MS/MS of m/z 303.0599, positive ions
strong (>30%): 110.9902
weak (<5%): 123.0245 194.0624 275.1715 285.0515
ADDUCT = [M+H]+
FORMULA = C15H11FN2O2S
SMILES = O=C(NCc1cc(-c2ccccc2F)on1)c1cccs1
INSTRUMENT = Orbitrap ID-X
COLLISION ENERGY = 30% (normalized)
